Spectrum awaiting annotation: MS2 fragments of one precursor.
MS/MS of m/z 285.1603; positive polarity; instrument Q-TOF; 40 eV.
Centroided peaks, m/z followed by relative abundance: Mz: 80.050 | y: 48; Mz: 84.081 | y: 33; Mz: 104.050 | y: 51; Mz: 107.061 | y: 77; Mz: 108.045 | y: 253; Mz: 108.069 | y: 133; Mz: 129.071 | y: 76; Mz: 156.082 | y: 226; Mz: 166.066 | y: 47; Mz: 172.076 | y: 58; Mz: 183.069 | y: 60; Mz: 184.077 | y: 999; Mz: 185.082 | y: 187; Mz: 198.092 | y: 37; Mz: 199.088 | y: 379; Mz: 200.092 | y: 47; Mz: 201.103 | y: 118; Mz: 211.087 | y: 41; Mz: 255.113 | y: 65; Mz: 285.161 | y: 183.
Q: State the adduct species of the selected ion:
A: [M+H]+
Q: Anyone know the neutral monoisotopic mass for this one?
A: 284.1525
Q: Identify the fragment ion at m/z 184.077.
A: C12H10NO+
Q: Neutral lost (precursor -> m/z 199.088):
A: C5H10O
Q: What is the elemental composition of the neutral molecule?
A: C17H20N2O2
Q: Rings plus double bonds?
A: 9
Q: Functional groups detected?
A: amide, benzene ring, pyridine
Q: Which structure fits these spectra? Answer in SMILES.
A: CCC(C)C(=O)NCc1ccc(Oc2ccccc2)nc1
